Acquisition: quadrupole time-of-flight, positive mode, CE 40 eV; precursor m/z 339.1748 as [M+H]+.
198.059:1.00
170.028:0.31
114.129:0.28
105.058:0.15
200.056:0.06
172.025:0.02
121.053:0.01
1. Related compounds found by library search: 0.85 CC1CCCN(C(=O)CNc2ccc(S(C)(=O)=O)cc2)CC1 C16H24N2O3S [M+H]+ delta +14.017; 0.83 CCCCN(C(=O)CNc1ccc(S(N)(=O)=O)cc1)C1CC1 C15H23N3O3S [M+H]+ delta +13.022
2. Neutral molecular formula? C17H26N2O3S
3. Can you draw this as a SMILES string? CCS(=O)(=O)c1ccc(NCC(=O)N2CCCCCCC2)cc1
